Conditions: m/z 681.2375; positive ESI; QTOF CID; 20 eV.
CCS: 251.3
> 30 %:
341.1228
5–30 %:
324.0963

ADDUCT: [2M+H]+
FORMULA: C15H15F3N4O2
